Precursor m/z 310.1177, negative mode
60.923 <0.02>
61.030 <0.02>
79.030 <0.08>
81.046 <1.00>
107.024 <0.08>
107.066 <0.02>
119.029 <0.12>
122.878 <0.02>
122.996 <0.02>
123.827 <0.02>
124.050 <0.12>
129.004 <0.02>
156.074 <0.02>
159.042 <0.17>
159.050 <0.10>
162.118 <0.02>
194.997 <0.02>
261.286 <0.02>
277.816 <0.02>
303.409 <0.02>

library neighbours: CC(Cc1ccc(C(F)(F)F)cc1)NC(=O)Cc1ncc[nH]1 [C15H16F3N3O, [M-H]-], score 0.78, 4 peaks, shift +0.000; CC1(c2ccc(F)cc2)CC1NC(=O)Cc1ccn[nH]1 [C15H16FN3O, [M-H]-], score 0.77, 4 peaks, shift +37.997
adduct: [M-H]-
candidate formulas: C10H22N3O6P (+1.1 ppm), C15H16F3N3O (+1.4 ppm), C12H18ClN7O (-3.7 ppm), C10H19F2N5O2S (+7.1 ppm), C11H23Cl2N5O (-9.6 ppm); 36 CHNOPSFCl formulas within 10 ppm
formula: C15H16F3N3O
precursor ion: C15H15F3N3O-
fragments: 159.042 C8H6F3-, 124.050 C5H6N3O-, 119.029 C8H4F-, 81.046 C4H5N2-, 79.030 C4H3N2-
rdbe: 8
smiles: c1(CC(C)NC(=O)Cc2ncc[nH]2)ccccc1C(F)(F)F
instrument: Bruker timsTOF Pro 2
collision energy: 60 eV
ccs: 164.1
